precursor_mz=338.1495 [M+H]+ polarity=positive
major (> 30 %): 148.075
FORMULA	C19H19N3O3
FRAGMENTS	148.075 C9H10NO+
SMILES	COc1cc(-c2noc(C3NCCOc4ccccc43)n2)ccc1C
INSTRUMENT	Orbitrap ID-X
COLLISION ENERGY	NCE 20
